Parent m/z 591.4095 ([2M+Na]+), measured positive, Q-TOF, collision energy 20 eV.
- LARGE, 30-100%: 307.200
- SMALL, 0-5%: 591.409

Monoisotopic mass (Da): 284.2100
State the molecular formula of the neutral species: C15H28N2O3
